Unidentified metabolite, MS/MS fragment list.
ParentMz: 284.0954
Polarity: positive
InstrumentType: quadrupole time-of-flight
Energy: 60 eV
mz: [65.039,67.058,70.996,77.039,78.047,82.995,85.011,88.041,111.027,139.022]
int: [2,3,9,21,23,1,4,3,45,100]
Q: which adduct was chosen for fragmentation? [M+H]+
What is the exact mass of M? 283.0878
Which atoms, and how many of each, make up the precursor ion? C13H18NO4S+
Product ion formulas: 139.022 C7H7OS+; 111.027 C6H7S+; 88.041 C3H6NO2+; 78.047 C6H6+; 77.039 C6H5+
The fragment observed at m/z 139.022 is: C7H7OS+
Loss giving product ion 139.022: C6H11NO3
Which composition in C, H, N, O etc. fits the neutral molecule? C13H17NO4S
From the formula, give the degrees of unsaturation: 6
Functional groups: carboxylic acid; amide; morpholine; thiophene
Compound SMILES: Cc1cc(C(=O)N2CCOC(CC(=O)O)C2)c(C)s1
